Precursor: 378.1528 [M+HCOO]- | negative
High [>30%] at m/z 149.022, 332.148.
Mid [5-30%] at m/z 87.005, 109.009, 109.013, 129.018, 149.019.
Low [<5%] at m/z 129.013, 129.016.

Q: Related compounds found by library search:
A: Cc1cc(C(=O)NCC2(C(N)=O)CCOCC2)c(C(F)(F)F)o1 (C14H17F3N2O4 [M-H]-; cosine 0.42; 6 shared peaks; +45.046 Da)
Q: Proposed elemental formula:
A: C16H22F3NO3
Q: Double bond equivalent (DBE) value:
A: 5
Q: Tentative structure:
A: C(=O)(NC1CC(OC)C1(CC)CC)c1cc(C)oc1C(F)(F)F
Q: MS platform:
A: Bruker timsTOF Pro 2
Q: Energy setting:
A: stepped 20/40/60 eV
Q: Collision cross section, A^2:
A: 187.2
